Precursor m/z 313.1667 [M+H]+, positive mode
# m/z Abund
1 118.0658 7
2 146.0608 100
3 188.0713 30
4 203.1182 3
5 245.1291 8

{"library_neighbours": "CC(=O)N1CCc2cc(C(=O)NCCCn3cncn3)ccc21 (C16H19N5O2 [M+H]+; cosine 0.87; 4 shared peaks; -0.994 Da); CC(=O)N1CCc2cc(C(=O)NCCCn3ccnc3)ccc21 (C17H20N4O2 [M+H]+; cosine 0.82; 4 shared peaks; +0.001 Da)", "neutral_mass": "312.1586", "formula": "C17H20N4O2", "smiles": "C1Cc2cc(C(=O)NC(C)Cn3cccn3)ccc2N1C(C)=O", "name": "1-acetyl-N-[1-(1H-pyrazol-1-yl)propan-2-yl]-2,3-dihydro-1H-indole-5-carboxamide", "instrument": "Bruker timsTOF Pro 2", "collision_energy": "40 eV", "ccs": "179.2"}
